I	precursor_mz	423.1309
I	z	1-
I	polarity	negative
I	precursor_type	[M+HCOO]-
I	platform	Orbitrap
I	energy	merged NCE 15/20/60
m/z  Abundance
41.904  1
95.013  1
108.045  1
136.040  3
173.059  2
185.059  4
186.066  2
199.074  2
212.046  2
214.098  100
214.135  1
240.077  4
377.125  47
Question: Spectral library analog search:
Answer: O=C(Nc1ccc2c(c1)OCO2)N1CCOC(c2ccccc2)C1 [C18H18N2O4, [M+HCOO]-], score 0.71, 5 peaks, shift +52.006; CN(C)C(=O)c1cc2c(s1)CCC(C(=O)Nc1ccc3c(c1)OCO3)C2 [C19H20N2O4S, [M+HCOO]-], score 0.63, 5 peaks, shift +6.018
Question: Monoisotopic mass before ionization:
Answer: 378.1328
Question: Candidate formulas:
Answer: C12H19F5N4O4 (+0.1 ppm), C20H18N4O4 (-0.3 ppm), C19H26Cl2F2O (-0.5 ppm), C12H20ClFN8O3 (-1.0 ppm), C12H22N6O6S (+1.4 ppm); 62 CHNOPSFCl formulas within 5 ppm
Question: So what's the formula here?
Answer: C20H18N4O4
Question: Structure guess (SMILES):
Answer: O=C(Nc1ccc2c(c1)OCO2)Nc1ccc2nc3n(c(=O)c2c1)CCCC3
Question: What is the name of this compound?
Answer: 3-(2H-1,3-BENZODIOXOL-5-YL)-1-{11-OXO-6H,7H,8H,9H,11H-PYRIDO[2,1-B]QUINAZOLIN-2-YL}UREA
